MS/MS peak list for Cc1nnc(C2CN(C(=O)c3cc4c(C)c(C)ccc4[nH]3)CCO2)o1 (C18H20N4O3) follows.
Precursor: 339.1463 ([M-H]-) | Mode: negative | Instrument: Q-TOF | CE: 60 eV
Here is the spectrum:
- m [5 to 30%]: 142.067 [C10H8N-] / 169.075 [C11H9N2-]
- s [over 30%]: 143.074 [C10H9N-] / 144.082 [C10H10N-]
